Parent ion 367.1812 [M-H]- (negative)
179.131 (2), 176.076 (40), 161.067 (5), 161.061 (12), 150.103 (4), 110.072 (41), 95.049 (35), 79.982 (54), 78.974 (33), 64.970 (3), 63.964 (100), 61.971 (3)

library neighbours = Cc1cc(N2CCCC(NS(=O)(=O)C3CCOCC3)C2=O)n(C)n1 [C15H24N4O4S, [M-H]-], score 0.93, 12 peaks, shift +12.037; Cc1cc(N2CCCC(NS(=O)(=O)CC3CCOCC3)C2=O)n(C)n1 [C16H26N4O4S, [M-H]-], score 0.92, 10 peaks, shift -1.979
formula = C17H28N4O3S
fragments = 110.072 C5H8N3-, 79.982 H2NO2S-, 63.964 O2S-
name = 1-cyclohexyl-N-[1-(1,3-dimethyl-1H-pyrazol-5-yl)-2-oxopiperidin-3-yl]methanesulfonamide
smiles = Cc1cc(N2CCCC(NS(=O)(=O)CC3CCCCC3)C2=O)n(C)n1
instrument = Bruker timsTOF Pro 2
collision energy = 60 eV
ccs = 192.2
